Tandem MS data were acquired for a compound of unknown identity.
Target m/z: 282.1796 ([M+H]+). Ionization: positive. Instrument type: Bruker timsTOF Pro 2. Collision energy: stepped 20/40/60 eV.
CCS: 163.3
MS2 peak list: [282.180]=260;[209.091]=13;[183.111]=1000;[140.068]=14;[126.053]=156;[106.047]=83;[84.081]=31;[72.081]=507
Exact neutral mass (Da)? 281.1715
Fragment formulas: 183.111 C7H14F3N2+; 126.053 C4H7F3N+; 106.047 C4H6F2N+; 84.081 C5H10N+; 72.081 C4H10N+
Top-ranked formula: C12H22F3N3O
What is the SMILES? CC(C)C(N)C(=O)N1CCN(CC(F)(F)F)C(C)C1
